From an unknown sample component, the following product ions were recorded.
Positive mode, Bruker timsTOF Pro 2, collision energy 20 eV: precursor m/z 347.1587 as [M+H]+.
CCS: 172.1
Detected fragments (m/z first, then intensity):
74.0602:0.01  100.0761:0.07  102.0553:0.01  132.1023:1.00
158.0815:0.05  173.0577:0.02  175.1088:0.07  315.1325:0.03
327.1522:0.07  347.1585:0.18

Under [M+H]+, neutral M equals 347.1587 - 1.0073 = 346.1514 Da.
Neutral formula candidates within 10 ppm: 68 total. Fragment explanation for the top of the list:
C11H27FN4O3S2 +1.6 ppm, 90%
C16H21F3N2O3 +2.9 ppm, 95%
C14H18N8O3 +3.6 ppm, 89%
C10H23FN4O8 +4.1 ppm, 91%
C10H22F3N6O2P +5.9 ppm, 87%
C16H21F3N2O3 (+2.9 ppm, RDBE 6) gives the best fit to the product ions.
Sub-formulas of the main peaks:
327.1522 C16H21F2N2O3+, loss of hydrogen fluoride (FH)
315.1325 C15H18F3N2O2+, loss of methanol (CH4O)
175.1088 C7H15N2O3+, loss of C9H7F3
158.0815 C7H12NO3+, loss of C9H10F3N
132.1023 C6H14NO2+, loss of C10H8F3NO
100.0761 C5H10NO+, loss of C11H12F3NO2; methylene-morpholinium
Fragment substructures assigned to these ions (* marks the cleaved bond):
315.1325 *CC1CN(C(=O)NC(C)c2ccccc2C(F)(F)F)CCO1
175.1088 *NC(=O)N1CCOC(COC)C1
158.0815 *C(=O)N1CCOC(COC)C1
132.1023 *N1CCOC(COC)C1
Confirmed: COCC1CN(C(=O)NC(C)c2ccccc2C(F)(F)F)CCO1 (C16H21F3N2O3).
